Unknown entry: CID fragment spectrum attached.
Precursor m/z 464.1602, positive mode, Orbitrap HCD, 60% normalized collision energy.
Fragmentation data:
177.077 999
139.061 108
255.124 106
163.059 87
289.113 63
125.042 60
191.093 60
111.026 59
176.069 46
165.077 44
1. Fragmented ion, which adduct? [M+H]+
2. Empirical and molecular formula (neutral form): C20H25N5O6S
3. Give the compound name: Pelitrexol
4. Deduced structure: Cc1cc(C(=O)NC(CCC(=O)O)C(=O)O)sc1CCC1CNc2[nH]c(N)nc(=O)c2C1
